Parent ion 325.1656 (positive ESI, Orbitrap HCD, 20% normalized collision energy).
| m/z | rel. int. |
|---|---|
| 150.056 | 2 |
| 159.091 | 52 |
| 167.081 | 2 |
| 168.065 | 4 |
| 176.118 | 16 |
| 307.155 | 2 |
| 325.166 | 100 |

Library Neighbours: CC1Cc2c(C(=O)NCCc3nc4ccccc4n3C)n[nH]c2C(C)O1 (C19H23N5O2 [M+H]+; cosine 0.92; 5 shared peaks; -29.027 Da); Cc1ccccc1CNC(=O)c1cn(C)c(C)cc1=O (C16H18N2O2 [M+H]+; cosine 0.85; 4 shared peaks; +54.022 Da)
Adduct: [M+H]+
Candidate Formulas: C10H21F5N4O2 (-0.4 ppm), C18H20N4O2 (-0.9 ppm), C13H23F3N4S (-3.8 ppm), C15H26F2O3S (+3.9 ppm), C12H26Cl2N6 (-3.9 ppm); 18 CHNOPSFCl formulas within 5 ppm
Formula: C18H20N4O2
Precursor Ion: C18H21N4O2+
